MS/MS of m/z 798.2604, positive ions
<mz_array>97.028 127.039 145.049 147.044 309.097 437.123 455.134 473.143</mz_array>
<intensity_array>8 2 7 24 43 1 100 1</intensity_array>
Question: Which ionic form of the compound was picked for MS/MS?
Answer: [M+NH4]+
Question: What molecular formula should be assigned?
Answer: C39H40O17
Question: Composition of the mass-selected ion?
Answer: C39H44NO17+
Question: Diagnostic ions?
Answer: 147.044 = coumaroyl acylium
Question: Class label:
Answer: Phenylpropanoids and polyketides > Cinnamic acids and derivatives > Hydroxycinnamic acids and derivatives
Question: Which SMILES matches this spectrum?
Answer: O=C(C=Cc1ccc(O)cc1)OCC1OC(OC2(CO)OC(CO)C(OC(=O)C=Cc3ccc(O)cc3)C2O)C(OC(=O)C=Cc2ccc(O)cc2)C(O)C1O
Question: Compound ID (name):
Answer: Myricadenin A
Question: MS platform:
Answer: Orbitrap ID-X
Question: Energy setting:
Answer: 15% (normalized)
